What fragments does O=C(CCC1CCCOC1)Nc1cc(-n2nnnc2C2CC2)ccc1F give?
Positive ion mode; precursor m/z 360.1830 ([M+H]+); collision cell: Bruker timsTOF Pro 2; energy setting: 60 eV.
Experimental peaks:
{"msms": [[79.0547,20,"C6H7+"],[97.0657,67,"C6H9O+"],[98.0406,78],[110.0406,35,"C6H5FN+"],[123.0359,21],[125.0516,79],[151.0549,100,"C9H8FO+"],[163.0674,66],[164.0641,47],[172.0875,35],[175.0648,24],[176.0682,23],[177.0734,46,"C11H10FO+"],[189.0707,24,"C12H10FO+"],[190.0783,84],[192.0938,64]]}
